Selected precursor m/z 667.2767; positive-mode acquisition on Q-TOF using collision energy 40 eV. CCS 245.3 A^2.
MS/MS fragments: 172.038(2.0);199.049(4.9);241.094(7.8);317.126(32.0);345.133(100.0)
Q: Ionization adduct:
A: [2M+Na]+
Q: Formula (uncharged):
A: C18H18N4O2
Q: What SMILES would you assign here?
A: c1(=O)c2ccccc2nnn1CC(=O)NC(C)c1ccccc1C
